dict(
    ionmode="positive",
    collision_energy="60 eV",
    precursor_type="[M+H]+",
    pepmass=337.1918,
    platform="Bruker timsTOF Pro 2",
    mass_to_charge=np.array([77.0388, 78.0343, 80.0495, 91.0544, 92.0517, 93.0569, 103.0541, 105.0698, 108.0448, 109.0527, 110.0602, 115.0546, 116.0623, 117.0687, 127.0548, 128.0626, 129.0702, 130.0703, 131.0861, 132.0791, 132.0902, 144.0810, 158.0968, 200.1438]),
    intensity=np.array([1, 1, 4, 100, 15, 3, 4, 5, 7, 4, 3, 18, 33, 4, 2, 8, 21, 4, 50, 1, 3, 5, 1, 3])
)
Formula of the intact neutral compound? C21H24N2O2. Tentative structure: Cc1ccccc1C1(C(=O)N2CCC(OCc3ccncc3)C2)CC1. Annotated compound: 4-[({1-[1-(2-methylphenyl)cyclopropanecarbonyl]pyrrolidin-3-yl}oxy)methyl]pyridine.
